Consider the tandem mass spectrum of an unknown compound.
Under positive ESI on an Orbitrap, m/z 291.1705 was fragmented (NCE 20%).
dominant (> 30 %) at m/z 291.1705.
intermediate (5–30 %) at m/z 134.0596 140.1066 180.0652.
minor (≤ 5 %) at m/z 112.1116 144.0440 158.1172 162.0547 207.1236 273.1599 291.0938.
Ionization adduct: [M+H]+. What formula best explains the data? C16H22N2O3. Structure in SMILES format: O=C(O)CCC1CCCN(C(=O)CCc2cccnc2)C1.
